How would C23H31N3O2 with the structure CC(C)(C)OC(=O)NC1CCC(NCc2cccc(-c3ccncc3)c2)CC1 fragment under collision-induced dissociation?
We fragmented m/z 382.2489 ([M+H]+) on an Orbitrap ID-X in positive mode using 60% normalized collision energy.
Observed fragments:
57.070 3 "C4H9+" / 62.023 15 "CH4NO2+" / 74.023 5 "C2H4NO2+" / 79.054 6 "C6H7+" / 81.069 86 "C6H9+" / 98.096 11 "C6H12N+" / 141.070 3 "C11H9+" / 142.086 16 "C7H12NO2+" / 167.073 12 "C12H9N+" / 168.081 100 "C12H10N+" / 169.076 3 / 170.096 4 "C12H12N+" / 185.107 14 "C12H13N2+"
